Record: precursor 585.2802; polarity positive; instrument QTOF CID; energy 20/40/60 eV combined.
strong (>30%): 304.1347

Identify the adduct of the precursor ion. [2M+Na]+
Give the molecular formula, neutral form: C15H23NO2S
